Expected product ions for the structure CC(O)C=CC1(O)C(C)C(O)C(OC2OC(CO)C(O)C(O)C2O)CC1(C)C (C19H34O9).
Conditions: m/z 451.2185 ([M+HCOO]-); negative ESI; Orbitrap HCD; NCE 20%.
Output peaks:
  405.2106 | 100
  44.9980 | 71 <CHO2->
  161.0455 | 16 <C6H9O5->
  101.0244 | 9 <C4H5O3->
  451.2163 | 8
  243.1593 | 6 <C13H23O4->
  71.0138 | 4 <C3H3O2->
  113.0245 | 3 <C5H5O3->
